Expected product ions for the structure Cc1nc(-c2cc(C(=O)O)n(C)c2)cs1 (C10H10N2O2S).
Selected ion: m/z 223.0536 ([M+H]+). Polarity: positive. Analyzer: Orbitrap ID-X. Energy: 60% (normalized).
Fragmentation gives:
42.034[2.4];65.039[4.7] C5H5+;74.006[4.2];80.050[5.1] C5H6N+;92.050[5.6] C6H6N+;106.066[3.4];109.011[100.0];117.058[21.9];123.014[3.6];124.022[17.6];135.014[5.7];136.022[62.2];144.069[3.5];149.030[2.2];150.038[87.1];151.033[6.8] C7H7N2S+;160.022[2.0] C9H6NS+;177.049[64.6] C9H9N2S+
